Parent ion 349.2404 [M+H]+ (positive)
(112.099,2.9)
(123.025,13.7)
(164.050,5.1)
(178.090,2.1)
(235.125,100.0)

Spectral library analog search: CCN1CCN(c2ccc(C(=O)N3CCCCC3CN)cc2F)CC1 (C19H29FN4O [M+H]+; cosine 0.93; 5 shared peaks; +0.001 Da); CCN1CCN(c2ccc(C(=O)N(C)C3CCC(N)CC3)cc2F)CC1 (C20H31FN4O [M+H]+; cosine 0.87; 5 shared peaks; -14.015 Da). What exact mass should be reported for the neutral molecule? 348.2325. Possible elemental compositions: C21H33ClN2 (-0.3 ppm), C19H29FN4O (+1.7 ppm), C16H33FN4OS (-8.0 ppm); 20 CHNOPSFCl formulas within 10 ppm. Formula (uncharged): C19H29FN4O. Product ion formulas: 235.125 C13H16FN2O+; 164.050 C9H7FNO+; 123.025 C7H4FO+. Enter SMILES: CCN1CCN(c2ccc(C(=O)N(C)C3CCNCC3)cc2F)CC1. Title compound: 4-(4-ethylpiperazin-1-yl)-3-fluoro-N-methyl-N-(piperidin-4-yl)benzamide. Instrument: Bruker timsTOF Pro 2. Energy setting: 40 eV. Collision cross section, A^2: 282.0.
